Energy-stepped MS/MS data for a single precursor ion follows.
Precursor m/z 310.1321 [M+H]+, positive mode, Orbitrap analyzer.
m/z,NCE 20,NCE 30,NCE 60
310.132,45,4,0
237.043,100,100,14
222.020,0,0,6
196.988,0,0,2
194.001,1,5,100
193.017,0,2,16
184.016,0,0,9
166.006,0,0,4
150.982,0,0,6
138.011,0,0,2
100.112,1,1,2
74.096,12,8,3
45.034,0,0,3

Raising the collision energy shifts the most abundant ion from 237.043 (C11H10ClN2O2+) to 194.001 (C9H5ClNO2+).
fragments	237.043 C11H10ClN2O2+, 194.001 C9H5ClNO2+, 193.017 C9H6ClN2O+, 74.096 C4H12N+
formula	C15H20ClN3O2
smiles	CCN(CC)CCNC(=O)c1cc(C#N)c(Cl)cc1OC
